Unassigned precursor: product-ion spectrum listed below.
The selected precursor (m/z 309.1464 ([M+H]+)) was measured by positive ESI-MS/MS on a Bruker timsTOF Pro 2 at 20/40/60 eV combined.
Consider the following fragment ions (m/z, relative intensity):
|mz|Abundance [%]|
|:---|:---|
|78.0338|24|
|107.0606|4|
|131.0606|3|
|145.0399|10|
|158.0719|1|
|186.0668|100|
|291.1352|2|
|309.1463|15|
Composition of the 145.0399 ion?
C8H5N2O+
Top-ranked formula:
C16H16N6O
Calculate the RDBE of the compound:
12
What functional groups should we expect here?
amide, pyridine, imidazole, pyrazole
Suggested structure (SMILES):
Cc1c(C(=O)NC2(c3ncc[nH]3)CC2)cnn1-c1ccccn1
